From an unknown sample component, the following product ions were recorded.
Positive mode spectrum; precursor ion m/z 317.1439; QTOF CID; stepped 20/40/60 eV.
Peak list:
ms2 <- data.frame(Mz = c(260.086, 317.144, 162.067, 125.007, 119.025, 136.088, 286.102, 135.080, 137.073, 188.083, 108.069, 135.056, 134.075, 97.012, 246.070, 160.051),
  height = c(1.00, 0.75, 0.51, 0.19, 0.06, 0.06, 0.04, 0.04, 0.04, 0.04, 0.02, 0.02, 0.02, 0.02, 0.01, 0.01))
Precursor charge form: [M+H]+
Monoisotopic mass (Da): 316.1358
What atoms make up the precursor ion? C16H21N4OS+
Which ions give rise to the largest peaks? 260.086 C13H14N3OS+, 162.067 C8H8N3O+, 125.007 C6H5OS+
Which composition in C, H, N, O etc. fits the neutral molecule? C16H20N4OS
Structural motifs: amide; tertiary amine; aniline nitrogen; pyridine; piperazine; thiophene
Translate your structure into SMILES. N1(c2ccc(NC(=O)c3sccc3C)cn2)CCN(C)CC1
